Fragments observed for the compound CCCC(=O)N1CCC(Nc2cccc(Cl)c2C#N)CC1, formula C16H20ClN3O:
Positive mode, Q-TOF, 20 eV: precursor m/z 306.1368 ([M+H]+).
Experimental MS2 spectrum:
[84.0816,100%] = C5H10N+ | [154.1231,52%] = C9H16NO+ | [236.0954,39%] = C12H15ClN3+ | [306.1375,28%] = C16H21ClN3O+
